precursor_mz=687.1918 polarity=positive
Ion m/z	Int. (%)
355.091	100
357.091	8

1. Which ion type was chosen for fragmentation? [2M+Na]+
2. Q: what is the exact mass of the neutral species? 332.1006
3. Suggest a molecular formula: C14H18F2N2O3S
4. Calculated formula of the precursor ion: C28H36F4N4NaO6S2+
5. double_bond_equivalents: 6
6. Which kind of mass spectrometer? Bruker timsTOF Pro 2
7. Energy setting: 40 eV
8. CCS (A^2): 243.3
